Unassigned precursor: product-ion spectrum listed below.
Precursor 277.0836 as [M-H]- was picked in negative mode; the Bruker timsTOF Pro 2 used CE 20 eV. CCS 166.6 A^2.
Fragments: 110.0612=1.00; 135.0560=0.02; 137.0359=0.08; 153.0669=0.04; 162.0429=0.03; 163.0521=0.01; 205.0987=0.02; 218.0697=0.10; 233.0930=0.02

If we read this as [M-H]-, the neutral should be 277.0836 + 1.0073 = 278.0909 Da.
31 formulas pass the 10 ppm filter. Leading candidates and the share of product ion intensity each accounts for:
C10H15FN2O6 -1.9 ppm, 98%
C13H14N2O5 +2.2 ppm, 100%
C11H16F2N2O2S +3.0 ppm, 100%
C11H11FN6O2 -6.7 ppm, 99%
Tie-break: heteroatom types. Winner C13H14N2O5 (+2.2 ppm, RDBE 8); runner-up C11H16F2N2O2S needs more element kinds.
MS2 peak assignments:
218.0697 C11H10N2O3-, loss of C2H3O2
153.0669 C7H9N2O2-, loss of C6H4O3
137.0359 C6H5N2O2-, loss of C7H8O3
110.0612 C6H8NO-, loss of C7H5NO4
Bond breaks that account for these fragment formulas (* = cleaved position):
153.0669 *NC(=O)c1cc(C(C)C)on1
110.0612 *c1cc(C(C)C)on1
Result: 5-({[5-(propan-2-yl)-1,2-oxazol-3-yl]formamido}methyl)furan-2-carboxylic acid | C13H14N2O5 | CC(C)c1cc(C(=O)NCc2ccc(C(=O)O)o2)no1
